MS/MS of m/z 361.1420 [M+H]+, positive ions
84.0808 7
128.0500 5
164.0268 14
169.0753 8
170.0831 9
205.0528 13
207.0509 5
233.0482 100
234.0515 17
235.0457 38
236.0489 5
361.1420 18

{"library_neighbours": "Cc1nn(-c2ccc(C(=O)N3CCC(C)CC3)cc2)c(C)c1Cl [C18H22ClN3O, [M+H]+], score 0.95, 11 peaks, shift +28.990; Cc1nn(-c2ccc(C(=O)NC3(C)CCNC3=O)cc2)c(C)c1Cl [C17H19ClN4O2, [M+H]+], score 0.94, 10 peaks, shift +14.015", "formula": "C18H21ClN4O2", "smiles": "C1CCCC(NC(=O)c2ccc(-n3nc(C)c(Cl)c3C)cc2)C(=O)N1", "instrument": "Bruker timsTOF Pro 2", "collision_energy": "stepped 20/40/60 eV", "ccs": "198.3"}
